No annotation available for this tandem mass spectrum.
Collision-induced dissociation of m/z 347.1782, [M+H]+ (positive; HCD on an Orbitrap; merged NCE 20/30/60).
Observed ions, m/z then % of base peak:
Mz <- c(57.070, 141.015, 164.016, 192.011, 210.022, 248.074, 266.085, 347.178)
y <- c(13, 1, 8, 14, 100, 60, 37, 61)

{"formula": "C19H26N2O2S", "smiles": "C1CCCCN(C(=O)c2c(C)sc3ccn(CC(C)C)c(=O)c23)C1", "name": "3-(AZEPANE-1-CARBONYL)-2-METHYL-5-(2-METHYLPROPYL)-4H,5H-THIENO[3,2-C]PYRIDIN-4-ONE"}
